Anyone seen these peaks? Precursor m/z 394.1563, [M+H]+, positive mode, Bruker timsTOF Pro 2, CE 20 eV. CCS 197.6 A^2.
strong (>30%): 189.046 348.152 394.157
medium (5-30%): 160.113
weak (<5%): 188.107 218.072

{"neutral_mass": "393.1489", "formula": "C22H20FN3O3", "fragments": "348.152 C21H19FN3O+; 189.046 C10H6FN2O+; 188.107 C12H14NO+", "groups": "carboxylic acid; amide; benzene ring; piperidine; pyrazole; aryl fluoride", "smiles": "O=C(c1ccc(-n2cccn2)c(F)c1)N1CCC(C(=O)O)(c2ccccc2)CC1"}
